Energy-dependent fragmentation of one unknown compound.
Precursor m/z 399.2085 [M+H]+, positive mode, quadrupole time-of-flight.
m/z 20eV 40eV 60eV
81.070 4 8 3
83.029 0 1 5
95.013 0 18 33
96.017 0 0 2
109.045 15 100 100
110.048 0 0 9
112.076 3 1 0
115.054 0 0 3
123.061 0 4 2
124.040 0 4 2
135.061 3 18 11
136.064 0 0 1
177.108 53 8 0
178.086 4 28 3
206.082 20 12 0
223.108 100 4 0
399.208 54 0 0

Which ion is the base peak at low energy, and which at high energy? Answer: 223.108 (C11H15N2O3+) and 109.045 (C7H6F+), respectively.
Fragments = 223.108 C11H15N2O3+, 206.082 C11H12NO3+, 178.086 C10H12NO2+, 177.108 C12H14F+, 135.061 C9H8F+, 109.045 C7H6F+, 95.013 C5H3O2+
Formula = C23H27FN2O3
Smiles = O=C(NC(c1ccccc1F)C1CCCC1)C1CCN(C(=O)c2ccco2)CC1
